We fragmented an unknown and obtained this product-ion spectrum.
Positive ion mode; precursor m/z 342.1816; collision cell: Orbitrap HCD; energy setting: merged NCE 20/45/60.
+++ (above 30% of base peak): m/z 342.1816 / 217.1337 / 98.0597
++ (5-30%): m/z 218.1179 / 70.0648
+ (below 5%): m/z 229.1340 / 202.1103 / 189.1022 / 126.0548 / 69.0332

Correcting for [M+H]+, the parent compound comes out at 342.1816 - 1.0073 = 341.1743 Da.
5 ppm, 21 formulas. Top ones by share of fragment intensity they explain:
C10H25FN7O3P +0.8 ppm, 66%
C19H23N3O3 +1.1 ppm, 66%
C9H21F2N9O3 +2.3 ppm, 66%
C13H24N7O2P +4.1 ppm, 66%
Equal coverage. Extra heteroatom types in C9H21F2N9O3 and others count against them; C19H23N3O3 stands (+1.1 ppm, RDBE 10).
So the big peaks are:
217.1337 C13H17N2O+, loss of C6H7NO2
126.0548 C6H8NO2+, loss of C13H16N2O
98.0597 C5H8NO+, loss of C14H16N2O2
70.0648 C4H8N+, loss of C15H16N2O3; pyrrolinium (proline/pyrrolidine immonium)
The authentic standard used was Coluracetam, C19H23N3O3, SMILES Cc1oc2nc3c(c(NC(=O)CN4CCCC4=O)c2c1C)CCCC3.
Molecule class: Amino acids, peptides, and analogues
